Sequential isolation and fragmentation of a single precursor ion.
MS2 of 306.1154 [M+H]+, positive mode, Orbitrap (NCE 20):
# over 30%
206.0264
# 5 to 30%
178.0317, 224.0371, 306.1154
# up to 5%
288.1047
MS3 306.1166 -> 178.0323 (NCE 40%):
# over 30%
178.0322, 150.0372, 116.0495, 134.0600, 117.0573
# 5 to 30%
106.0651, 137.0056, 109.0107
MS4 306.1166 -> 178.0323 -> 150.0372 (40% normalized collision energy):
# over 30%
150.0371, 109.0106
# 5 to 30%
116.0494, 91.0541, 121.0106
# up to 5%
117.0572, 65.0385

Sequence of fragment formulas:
C16H20NO3S+ -(C7H12O2)-> C9H8NOS+ -(CO)-> C8H8NS+
Formula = C16H19NO3S
Smiles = Cn1c(=O)c([S+]([O-])C2CCCCC2)c(O)c2ccccc21
